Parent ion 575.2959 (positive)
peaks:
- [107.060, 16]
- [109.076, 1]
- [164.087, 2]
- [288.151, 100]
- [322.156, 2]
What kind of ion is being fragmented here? [2M+H]+. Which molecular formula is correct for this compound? C16H18FN3O. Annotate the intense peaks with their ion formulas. 288.151 C16H19FN3O+, 107.060 C6H7N2+. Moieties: amide, benzene ring, pyridine, aryl fluoride. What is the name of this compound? N-[(6-aminopyridin-3-yl)methyl]-3-(2-fluorophenyl)-N-methylpropanamide. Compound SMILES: CN(Cc1ccc(N)nc1)C(=O)CCc1ccccc1F. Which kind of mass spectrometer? Bruker timsTOF Pro 2. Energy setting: stepped 20/40/60 eV. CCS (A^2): 226.7.
